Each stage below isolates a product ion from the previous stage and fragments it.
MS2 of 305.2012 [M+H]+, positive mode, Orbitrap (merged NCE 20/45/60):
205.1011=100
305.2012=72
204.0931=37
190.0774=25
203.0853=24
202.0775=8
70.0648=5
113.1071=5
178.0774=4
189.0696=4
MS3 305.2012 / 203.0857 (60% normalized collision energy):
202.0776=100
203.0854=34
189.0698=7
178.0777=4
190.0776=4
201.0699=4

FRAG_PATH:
C21H25N2+, minus C5H14N2 gives C16H11+
Candidate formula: C21H24N2. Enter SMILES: C1CN(CC2c3ccccc3C=Cc3ccccc32)CCN1C.
